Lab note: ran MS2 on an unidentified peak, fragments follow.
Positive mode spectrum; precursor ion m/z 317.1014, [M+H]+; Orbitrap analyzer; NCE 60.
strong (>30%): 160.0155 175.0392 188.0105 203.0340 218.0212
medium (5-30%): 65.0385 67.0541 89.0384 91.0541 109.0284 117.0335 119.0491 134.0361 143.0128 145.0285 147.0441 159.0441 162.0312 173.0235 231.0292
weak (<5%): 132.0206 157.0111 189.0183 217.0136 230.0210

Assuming [M+H]+, what neutral mass results? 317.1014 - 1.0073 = 316.0941 Da.
For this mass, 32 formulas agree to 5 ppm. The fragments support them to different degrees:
C15H18F2O3S -1.1 ppm, 96%
C17H16O6 -1.8 ppm, 99%
C10H13FN6O5 +3.1 ppm, 95%
With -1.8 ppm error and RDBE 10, C17H16O6 fits the fragments better than the alternatives.
The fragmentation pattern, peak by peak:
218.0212 C11H6O5+, loss of C6H11O
203.0340 C11H7O4+, loss of C6H10O2
188.0105 C10H4O4+, loss of C7H13O2
175.0392 C10H7O3+, loss of C7H10O3
67.0541 C5H7+, loss of C12H10O6
Bond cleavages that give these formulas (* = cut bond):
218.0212 *Oc1c2ccoc2c(O*)c2oc(=O)ccc12
67.0541 *CC(*)C(=C)C
Compound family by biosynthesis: Shikimates and Phenylpropanoids > Coumarins > Furocoumarins
Answer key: Apaensin (C17H16O6); SMILES C=C(C)C(O)COc1c2ccoc2c(OC)c2oc(=O)ccc12
A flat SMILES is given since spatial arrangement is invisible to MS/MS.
